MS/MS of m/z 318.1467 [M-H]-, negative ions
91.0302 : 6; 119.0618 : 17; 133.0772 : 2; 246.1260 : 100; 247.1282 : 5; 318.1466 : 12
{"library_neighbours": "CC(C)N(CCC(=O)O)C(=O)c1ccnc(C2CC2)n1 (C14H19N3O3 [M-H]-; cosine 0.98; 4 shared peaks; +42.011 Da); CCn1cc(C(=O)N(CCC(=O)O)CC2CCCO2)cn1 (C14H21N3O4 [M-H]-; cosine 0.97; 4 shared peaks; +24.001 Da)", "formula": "C16H21N3O4", "smiles": "O=C(O)CCN(C(=O)c1ccnc(C2CC2)n1)C1CCOCC1", "instrument": "Bruker timsTOF Pro 2", "collision_energy": "stepped 20/40/60 eV"}
